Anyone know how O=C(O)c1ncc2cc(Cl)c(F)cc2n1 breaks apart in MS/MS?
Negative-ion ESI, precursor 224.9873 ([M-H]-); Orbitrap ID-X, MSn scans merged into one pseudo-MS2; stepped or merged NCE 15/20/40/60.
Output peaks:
m_z 41.998, rel 0.214; m_z 98.003, rel 0.080; m_z 118.010, rel 0.084; m_z 144.002, rel 0.081; m_z 153.986, rel 0.974; m_z 168.997, rel 0.466; m_z 180.997, rel 1.000, label C8H3ClFN2-; m_z 224.987, rel 0.215, label C9H3ClFN2O2-
